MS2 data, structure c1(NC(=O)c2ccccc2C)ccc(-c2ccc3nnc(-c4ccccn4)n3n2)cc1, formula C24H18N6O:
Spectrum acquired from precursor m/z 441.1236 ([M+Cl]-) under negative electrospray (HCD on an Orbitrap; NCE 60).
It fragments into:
41.998:220,117.045:95,169.051:141,196.063:765,235.088:999,287.106:370
